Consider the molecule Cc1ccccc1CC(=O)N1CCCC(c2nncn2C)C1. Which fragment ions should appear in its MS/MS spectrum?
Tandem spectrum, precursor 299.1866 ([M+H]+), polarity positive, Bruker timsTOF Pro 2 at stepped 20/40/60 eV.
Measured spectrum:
70.0654 2 C4H8N+
77.0386 6 C6H5+
79.0542 5 C6H7+
96.0557 3 C4H6N3+
97.0635 12 C6H9O+
98.0709 7 C4H8N3+
103.0544 4 C8H7+
105.0702 45 C8H9+
110.0717 13 C5H8N3+
136.0873 2 C7H10N3+
138.1032 93 C7H12N3+
150.1031 9 C8H12N3+
167.1298 69 C8H15N4+
281.1763 6 C17H21N4+
299.1872 100 C17H23N4O+
Ion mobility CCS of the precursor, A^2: 168.7
